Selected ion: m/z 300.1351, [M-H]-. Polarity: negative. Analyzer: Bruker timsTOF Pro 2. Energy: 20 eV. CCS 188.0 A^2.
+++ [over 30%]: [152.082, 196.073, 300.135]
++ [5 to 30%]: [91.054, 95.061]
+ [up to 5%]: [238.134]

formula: C16H19N3O3
smiles: c1(C(=O)N(CCc2ccccc2)CC(=O)O)cc(C)n(C)n1
name: 2-[1-(1,5-dimethyl-1H-pyrazol-3-yl)-N-(2-phenylethyl)formamido]acetic acid
